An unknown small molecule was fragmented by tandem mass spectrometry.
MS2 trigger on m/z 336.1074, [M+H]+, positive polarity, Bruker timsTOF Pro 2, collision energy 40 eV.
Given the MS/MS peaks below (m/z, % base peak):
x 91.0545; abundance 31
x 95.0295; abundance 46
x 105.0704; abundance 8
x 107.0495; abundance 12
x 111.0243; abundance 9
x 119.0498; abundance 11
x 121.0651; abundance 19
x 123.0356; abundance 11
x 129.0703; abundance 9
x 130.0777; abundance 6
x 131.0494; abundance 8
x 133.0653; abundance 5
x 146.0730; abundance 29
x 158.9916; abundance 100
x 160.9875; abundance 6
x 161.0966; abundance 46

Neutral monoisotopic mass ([M+H]+): 336.1074 - 1.0073 = 335.1001 Da
70 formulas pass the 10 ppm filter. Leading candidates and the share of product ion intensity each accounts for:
C14H19F2NO4S -0.5 ppm, 98%
C10H18FN7OS2 +0.9 ppm, 100%
C13H17F3N3O2P -2.8 ppm, 98%
C17H18FNO3S +2.9 ppm, 100%
C14H17ClF3N3O -3.3 ppm, 98%
Fragment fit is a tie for C17H18FNO3S and C10H18FN7OS2. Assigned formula C17H18FNO3S (+2.9 ppm, RDBE 9).
Given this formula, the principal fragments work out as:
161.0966 C11H13O+, loss of C6H6FNO2S
158.9916 C6H4FO2S+, loss of C11H15NO
146.0730 C10H10O+, loss of C7H9FNO2S
129.0703 C10H9+, loss of C7H10FNO3S
123.0356 C3H9NO2S+, loss of C14H10FO
121.0651 C8H9O+, loss of C9H10FNO2S
107.0495 C7H7O+, loss of C10H12FNO2S
95.0295 C6H4F+, loss of C11H15NO3S
91.0545 C7H7+, loss of C10H12FNO3S; benzyl/tropylium
Confirmed: COc1ccccc1C1CCN(S(=O)(=O)c2ccccc2F)C1 (C17H18FNO3S).
